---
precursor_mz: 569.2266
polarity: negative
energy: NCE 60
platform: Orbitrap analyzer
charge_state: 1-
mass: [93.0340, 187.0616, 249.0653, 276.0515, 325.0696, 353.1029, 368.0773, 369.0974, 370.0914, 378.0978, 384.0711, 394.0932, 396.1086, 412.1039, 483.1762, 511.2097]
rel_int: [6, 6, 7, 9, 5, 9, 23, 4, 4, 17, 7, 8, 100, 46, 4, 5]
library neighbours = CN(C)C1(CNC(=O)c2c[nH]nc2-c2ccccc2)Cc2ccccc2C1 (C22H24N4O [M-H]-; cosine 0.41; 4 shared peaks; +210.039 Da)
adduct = [M-H]-
candidate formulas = C29H30N8O5 (-0.1 ppm), C23H41Cl2FN6O3S (+3.0 ppm), C21H43Cl2F2N4O5P (+4.0 ppm), C29H30F4N6O2 (-4.8 ppm); 268 CHNOPSFCl formulas within 5 ppm
formula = C29H30N8O5
smiles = C1CN(CCOc2ccc(C(=O)Nc3cccc(Oc4cc5c(cn4)nc(-c4nonc4N)n5CC)c3)cc2)CCO1
